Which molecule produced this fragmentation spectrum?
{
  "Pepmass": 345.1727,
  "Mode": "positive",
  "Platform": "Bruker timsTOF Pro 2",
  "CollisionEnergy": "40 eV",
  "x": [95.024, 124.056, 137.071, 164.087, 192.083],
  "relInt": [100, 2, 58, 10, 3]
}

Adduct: [M+H]+
Neutral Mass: 344.1649
Precursor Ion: C18H22FN4O2+
Fragments: 164.087 C10H11FN+; 137.071 C7H9N2O+; 95.024 C4H3N2O+
Formula: C18H21FN4O2
Rdbe: 10
Groups: amide; lactam; benzene ring; pyrazole; aryl fluoride
Smiles: CC(C)n1cc(C(=O)NC2CCCN(c3ccccc3F)C2=O)cn1
